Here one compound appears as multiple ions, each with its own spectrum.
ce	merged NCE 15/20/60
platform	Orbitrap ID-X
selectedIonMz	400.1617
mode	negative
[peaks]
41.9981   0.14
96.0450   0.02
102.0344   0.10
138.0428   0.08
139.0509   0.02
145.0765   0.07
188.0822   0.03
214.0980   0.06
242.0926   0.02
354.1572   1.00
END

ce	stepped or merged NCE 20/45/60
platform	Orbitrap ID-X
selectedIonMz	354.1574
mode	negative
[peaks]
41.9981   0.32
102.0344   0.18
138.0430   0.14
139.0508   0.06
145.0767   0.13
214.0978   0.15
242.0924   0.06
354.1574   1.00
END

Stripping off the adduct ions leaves 355.1635 from 400.1617 as [M+HCOO]-; 355.1647 from 354.1574 as [M-H]-.
{"formula": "C18H21N5O3", "fragments": "from the [M+HCOO]- precursor, 354.1572 C18H20N5O3-; 214.0980 C12H12N3O-; 145.0765 C9H9N2-; 102.0344 C7H4N-; 41.9981 CNO-", "smiles": "CN1C(=O)NC2(CCN(C(=O)c3cc(C#N)cc(N(C)C)c3)CC2)C1=O"}
